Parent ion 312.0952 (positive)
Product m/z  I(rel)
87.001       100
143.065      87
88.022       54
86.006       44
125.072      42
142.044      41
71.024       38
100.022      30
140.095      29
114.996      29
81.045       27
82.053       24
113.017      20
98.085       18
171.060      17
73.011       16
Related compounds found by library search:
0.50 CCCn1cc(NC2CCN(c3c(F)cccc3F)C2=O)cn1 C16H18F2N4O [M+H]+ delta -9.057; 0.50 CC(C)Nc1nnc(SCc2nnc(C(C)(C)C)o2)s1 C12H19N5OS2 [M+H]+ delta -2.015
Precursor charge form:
[M+H]+
Possible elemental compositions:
C12H17N5OS2 (+1.5 ppm), C9H18FN5O2S2 (-2.2 ppm), C11H21NO5S2 (+5.8 ppm), C8H14F5N3O4 (-8.1 ppm), C11H16ClF2N3O3 (+10.0 ppm); 51 CHNOPSFCl formulas within 10 ppm
Elemental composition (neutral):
C12H17N5OS2
What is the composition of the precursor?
C12H18N5OS2+
Which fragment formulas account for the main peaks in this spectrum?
143.065 C6H11N2S+; 142.044 C5H8N3S+; 125.072 C6H9N2O+; 114.996 C3H3N2OS+; 87.001 C2H3N2S+; 82.053 C4H6N2+; 81.045 C4H5N2+; 71.024 C2H3N2O+
Candidate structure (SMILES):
CC(C)(C)c1nnc(CSc2nnc(NC3CC3)s2)o1
Identified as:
5-{[(5-tert-butyl-1,3,4-oxadiazol-2-yl)methyl]sulfanyl}-N-cyclopropyl-1,3,4-thiadiazol-2-amine
Which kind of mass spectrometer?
Bruker timsTOF Pro 2
Collision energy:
60 eV
CCS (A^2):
176.7
